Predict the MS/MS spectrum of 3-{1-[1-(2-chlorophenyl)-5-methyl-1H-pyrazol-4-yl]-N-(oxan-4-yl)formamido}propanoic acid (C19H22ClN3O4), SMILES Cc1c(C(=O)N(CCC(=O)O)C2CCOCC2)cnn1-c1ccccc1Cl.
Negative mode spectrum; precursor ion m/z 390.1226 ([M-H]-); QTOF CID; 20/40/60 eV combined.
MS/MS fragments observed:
Major (>30%) | 318.100 390.121
Moderate (5-30%) | 126.011 191.036
